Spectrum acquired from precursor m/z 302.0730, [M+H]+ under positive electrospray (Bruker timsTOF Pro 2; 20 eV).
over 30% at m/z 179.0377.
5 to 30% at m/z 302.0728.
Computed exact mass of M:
301.0652
Candidate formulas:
C12H16ClN3O2S (+1.8 ppm), C17H13ClFNO (-4.1 ppm), C13H11N5O2S (+7.9 ppm); 52 CHNOPSFCl formulas within 10 ppm
Write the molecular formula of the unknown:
C12H16ClN3O2S
Top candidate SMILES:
CCS(=O)(=O)N(C)C(C)c1nc2cc(Cl)ccc2[nH]1
